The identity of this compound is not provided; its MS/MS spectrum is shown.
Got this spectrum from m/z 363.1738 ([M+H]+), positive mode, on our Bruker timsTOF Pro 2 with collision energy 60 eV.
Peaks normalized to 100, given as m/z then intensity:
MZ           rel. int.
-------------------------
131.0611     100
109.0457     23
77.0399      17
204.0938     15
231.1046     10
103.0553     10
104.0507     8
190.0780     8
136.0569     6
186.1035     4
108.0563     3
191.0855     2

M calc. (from [M+H]+): 363.1738 - 1.0073 = 362.1665 Da
72 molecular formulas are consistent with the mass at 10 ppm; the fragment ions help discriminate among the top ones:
C17H20F2N6O -0.4 ppm, 100%
C19H24ClFN4 -2.3 ppm, 99%
C20H19FN6 +2.8 ppm, 100%
Rather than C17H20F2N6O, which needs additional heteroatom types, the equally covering C20H19FN6 is selected (+2.8 ppm, RDBE 14).
Peak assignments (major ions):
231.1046 C12H12FN4+, loss of C8H8N2
204.0938 C11H11FN3+, loss of C9H9N3
131.0611 C8H7N2+, loss of C12H13FN4
109.0457 C7H6F+, loss of C13H14N6; fluorobenzyl
77.0399 C6H5+, loss of C14H15FN6; phenyl
Which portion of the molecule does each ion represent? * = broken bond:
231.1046 *N1CCn2c(Cc3ccccc3F)nnc2C1
131.0611 *Cc1ccc2cn[nH]c2c1
109.0457 *Cc1ccccc1F
77.0399 *c1ccccc1*
We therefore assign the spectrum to Fc1ccccc1Cc1nnc2n1CCN(Cc1ccc3cn[nH]c3c1)C2, a compound of formula C20H19FN6.
